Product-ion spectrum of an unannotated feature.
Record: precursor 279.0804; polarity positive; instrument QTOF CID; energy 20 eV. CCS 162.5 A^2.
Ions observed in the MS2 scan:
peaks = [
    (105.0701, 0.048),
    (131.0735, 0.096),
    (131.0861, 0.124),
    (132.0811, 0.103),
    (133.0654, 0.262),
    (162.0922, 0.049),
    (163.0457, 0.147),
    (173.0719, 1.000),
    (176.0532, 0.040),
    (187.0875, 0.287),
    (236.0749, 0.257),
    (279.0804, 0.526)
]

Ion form [M+H]+; neutral M computed as 279.0804 - 1.0073 = 278.0731.
My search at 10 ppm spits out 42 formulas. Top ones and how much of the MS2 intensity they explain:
C13H14N2O3S +2.2 ppm, 100%
C8H9F3N6O2 -2.8 ppm, 92%
C7H15N6O2PS +5.9 ppm, 100%
Candidate C13H14N2O3S preferred (+2.2 ppm, RDBE 8); candidates such as C7H15N6O2PS achieve the same coverage only with more heteroatom kinds.
Which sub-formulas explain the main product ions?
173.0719 C10H9N2O+, loss of C3H6O2S
105.0701 C8H9+, loss of C5H6N2O3S
Answer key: methyl 2-{[5-(3,4-dimethylphenyl)-1,3,4-oxadiazol-2-yl]sulfanyl}acetate (C13H14N2O3S); SMILES COC(=O)CSc1nnc(-c2ccc(C)c(C)c2)o1
